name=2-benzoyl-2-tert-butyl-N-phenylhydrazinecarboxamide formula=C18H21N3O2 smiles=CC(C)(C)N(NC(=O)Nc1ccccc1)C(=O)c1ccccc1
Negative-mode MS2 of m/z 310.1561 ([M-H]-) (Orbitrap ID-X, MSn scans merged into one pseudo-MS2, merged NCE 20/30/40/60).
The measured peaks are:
#mass, I, ion
41.998, 0.12, CNO-
57.009, 0.05, CHN2O-
92.050, 0.08, C6H6N-
121.029, 0.04, 
134.049, 0.28, C7H6N2O-
135.056, 0.16, C7H7N2O-
149.097, 0.02, 
191.119, 1.00, C11H15N2O-
310.155, 0.08, C18H20N3O2-
